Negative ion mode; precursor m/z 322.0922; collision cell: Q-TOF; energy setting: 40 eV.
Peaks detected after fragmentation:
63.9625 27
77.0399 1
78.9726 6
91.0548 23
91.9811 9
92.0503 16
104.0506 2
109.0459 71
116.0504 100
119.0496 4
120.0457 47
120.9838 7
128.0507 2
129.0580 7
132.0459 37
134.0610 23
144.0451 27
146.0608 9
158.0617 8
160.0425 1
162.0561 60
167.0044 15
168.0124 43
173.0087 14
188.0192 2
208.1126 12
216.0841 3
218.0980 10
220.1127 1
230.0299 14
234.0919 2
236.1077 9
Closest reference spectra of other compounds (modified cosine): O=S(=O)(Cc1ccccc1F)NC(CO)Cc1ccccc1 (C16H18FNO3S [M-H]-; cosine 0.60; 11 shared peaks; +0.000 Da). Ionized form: [M-H]-. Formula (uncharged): C16H18FNO3S. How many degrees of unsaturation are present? 8. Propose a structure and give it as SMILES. O=S(=O)(Cc1ccccc1F)NCC(O)Cc1ccccc1.
